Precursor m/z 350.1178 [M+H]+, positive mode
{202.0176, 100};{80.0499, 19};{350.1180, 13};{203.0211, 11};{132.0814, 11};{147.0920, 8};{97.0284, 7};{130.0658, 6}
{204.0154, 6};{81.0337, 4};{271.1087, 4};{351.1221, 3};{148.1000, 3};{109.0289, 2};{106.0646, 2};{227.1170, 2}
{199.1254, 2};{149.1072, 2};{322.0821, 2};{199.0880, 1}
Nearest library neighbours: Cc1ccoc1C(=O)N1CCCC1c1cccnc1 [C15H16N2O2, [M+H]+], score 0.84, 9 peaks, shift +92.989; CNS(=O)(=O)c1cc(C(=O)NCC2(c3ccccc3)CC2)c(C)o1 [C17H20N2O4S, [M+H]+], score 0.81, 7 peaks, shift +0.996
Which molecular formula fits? C16H19N3O4S
Interpreted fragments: 202.0176 C7H8NO4S+; 147.0920 C9H11N2+; 132.0814 C9H10N+; 130.0658 C9H8N+; 80.0499 C5H6N+
Translate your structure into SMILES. CNS(=O)(=O)c1cc(C(=O)N2CCCC2c2ccncc2)c(C)o1
Which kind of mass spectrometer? Bruker timsTOF Pro 2
Collision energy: 40 eV
Collision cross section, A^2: 178.5
